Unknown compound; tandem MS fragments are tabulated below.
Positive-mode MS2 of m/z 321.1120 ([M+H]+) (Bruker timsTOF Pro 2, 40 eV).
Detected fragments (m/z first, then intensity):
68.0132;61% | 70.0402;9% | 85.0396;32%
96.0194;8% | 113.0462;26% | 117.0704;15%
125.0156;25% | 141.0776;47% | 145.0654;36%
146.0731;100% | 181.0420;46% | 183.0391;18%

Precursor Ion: C15H18ClN4O2+
Fragments: 181.0420 C10H10ClO+, 145.0654 C10H9O+, 141.0776 C5H9N4O+, 113.0462 C3H5N4O+, 68.0132 C3H2NO+
Formula: C15H17ClN4O2
Rdbe: 9
Groups: amide, benzene ring, aryl chloride
Smiles: c12cccc(Cl)c1OCCCC2NC(=O)c1cnnn1CC
Name: N-(9-chloro-2,3,4,5-tetrahydro-1-benzoxepin-5-yl)-1-ethyl-1H-1,2,3-triazole-5-carboxamide
